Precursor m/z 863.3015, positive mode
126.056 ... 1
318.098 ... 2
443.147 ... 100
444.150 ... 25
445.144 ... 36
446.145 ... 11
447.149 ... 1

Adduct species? [2M+Na]+. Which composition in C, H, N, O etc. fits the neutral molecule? C20H25ClN4O4. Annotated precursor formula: C40H50Cl2N8NaO8+. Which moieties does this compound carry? amide, lactam, benzene ring, aryl chloride. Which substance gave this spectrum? N-[1-(4-chlorophenyl)-2-[2-(2-oxopyrrolidin-1-yl)acetamido]ethyl]-2-(2-oxopyrrolidin-1-yl)acetamide. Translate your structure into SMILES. O=C(CN1CCCC1=O)NCC(NC(=O)CN1CCCC1=O)c1ccc(Cl)cc1. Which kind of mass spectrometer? Bruker timsTOF Pro 2. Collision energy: 60 eV. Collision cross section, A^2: 283.9.
